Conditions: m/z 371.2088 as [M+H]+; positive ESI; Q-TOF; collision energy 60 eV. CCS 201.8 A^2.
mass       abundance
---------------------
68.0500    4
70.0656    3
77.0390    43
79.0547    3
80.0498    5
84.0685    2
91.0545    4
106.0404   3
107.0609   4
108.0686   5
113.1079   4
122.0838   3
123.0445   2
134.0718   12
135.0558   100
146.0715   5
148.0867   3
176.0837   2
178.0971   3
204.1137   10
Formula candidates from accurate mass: C20H26N4O3 (+2.8 ppm), C11H31N8O2PS (-3.5 ppm), C15H32F2N4S2 (-5.7 ppm); 53 CHNOPSFCl formulas within 10 ppm
MolecularFormula: C20H26N4O3
Major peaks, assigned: 204.1137 C11H14N3O+, 146.0715 C8H8N3+, 135.0558 C7H7N2O+, 134.0718 C7H8N3+, 113.1079 C6H13N2+, 108.0686 C6H8N2+, 80.0498 C5H6N+, 77.0390 C6H5+
Can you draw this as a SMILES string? COc1ccc(OCCN2CCN(C(=O)c3cc(C4CC4)[nH]n3)CC2)cc1
